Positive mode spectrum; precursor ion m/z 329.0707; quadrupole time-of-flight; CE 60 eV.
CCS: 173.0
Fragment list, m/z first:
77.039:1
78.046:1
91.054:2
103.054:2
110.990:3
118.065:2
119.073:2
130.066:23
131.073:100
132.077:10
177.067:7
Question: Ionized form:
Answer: [M+H]+
Question: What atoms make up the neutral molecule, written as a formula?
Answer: C15H12N4O3S
Question: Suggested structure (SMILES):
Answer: O=[N+]([O-])c1ccc2c(c1)N(Cc1nnc(-c3cccs3)o1)CC2
